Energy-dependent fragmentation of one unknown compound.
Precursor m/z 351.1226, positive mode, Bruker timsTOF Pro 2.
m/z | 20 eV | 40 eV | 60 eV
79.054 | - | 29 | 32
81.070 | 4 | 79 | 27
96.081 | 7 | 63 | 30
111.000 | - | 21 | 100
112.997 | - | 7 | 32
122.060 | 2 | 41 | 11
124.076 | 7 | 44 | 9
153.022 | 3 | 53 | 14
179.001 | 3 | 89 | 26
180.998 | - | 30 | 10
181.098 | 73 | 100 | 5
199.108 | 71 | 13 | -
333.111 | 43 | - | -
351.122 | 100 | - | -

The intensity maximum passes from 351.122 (C16H20ClN4O3+) at low energy to 111.000 (C6H4Cl+) at high energy.
1. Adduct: [M+H]+
2. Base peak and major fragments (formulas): 333.111 C16H18ClN4O2+; 179.001 C8H4ClN2O+; 153.022 C7H6ClN2+; 124.076 C7H10NO+; 122.060 C7H8NO+; 111.000 C6H4Cl+; 96.081 C6H10N+; 81.070 C6H9+
3. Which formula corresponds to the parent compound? C16H19ClN4O3
4. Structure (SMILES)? CNC(=O)CC1(O)CCCN(c2nc(-c3cccc(Cl)c3)no2)C1
